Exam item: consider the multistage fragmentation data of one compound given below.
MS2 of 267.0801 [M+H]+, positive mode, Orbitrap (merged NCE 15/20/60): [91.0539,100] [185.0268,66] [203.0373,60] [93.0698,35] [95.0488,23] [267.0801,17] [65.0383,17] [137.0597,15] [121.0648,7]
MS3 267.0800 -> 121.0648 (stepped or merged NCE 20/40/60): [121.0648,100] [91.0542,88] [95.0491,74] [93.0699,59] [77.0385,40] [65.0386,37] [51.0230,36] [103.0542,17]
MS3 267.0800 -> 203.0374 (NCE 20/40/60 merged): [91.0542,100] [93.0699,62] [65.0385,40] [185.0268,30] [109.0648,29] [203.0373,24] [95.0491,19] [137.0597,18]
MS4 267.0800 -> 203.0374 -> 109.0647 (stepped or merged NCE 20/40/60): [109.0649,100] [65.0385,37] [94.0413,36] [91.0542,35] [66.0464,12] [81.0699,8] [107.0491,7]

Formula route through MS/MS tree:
C12H15N2O3S+ -(C4H6N2O2S)-> C8H9O+
1. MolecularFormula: C12H14N2O3S
2. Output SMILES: COc1ccc(C)cc1S(=O)(=O)n1ccc(C)n1
